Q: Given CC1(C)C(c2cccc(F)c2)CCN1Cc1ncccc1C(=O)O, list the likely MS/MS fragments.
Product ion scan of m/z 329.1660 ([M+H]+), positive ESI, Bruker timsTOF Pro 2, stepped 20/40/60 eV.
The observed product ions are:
mz 329.1667 | rel 1.00 | ion C19H22FN2O2+
mz 109.0456 | rel 0.24 | ion C7H6F+
mz 135.0609 | rel 0.23 | ion C9H8F+
mz 136.0403 | rel 0.19 | ion C7H6NO2+
mz 147.0563 | rel 0.16
mz 165.0667 | rel 0.13 | ion C8H9N2O2+
mz 92.0500 | rel 0.08 | ion C6H6N+
mz 124.0400 | rel 0.07 | ion C6H6NO2+
mz 120.0451 | rel 0.07
mz 108.0451 | rel 0.07
mz 80.0496 | rel 0.05 | ion C5H6N+
mz 115.0549 | rel 0.04
CCS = 177.3
